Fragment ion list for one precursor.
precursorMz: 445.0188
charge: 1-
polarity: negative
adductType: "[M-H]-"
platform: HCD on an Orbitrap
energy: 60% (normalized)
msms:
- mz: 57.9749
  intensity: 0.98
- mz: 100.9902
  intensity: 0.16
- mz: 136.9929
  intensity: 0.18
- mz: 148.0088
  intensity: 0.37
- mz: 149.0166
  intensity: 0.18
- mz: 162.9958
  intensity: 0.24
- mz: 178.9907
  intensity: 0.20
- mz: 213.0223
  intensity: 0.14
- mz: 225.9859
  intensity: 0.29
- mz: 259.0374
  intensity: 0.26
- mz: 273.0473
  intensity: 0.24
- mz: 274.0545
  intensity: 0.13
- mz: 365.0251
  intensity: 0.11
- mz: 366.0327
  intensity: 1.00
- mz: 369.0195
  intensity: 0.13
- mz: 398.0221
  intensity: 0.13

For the [M-H]- case the neutral comes to 445.0188 + 1.0073 = 446.0261 Da.
Elemental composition C19H15ClN4O3S2 (-3.0 ppm, RDBE 14), picked from 207 formulas within 5 ppm.
Subformula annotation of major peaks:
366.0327 C18H11ClN4OS-, loss of CH3O2S
365.0251 C18H10ClN4OS-, loss of CH4O2S
100.9902 C3H2ClN2-, loss of C16H12N2O3S2
Putative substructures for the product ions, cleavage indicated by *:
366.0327 *c1ccc2nc(NC(=O)c3cccc(Cn4cc(Cl)cn4)c3)sc2c1
365.0251 *c1ccc2nc(NC(=O)c3cccc(Cn4cc(Cl)cn4)c3)sc2c1
100.9902 *n1cc(Cl)cn1
The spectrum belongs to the C19H15ClN4O3S2 compound CS(=O)(=O)c1ccc2nc(NC(=O)c3cccc(Cn4cc(Cl)cn4)c3)sc2c1.
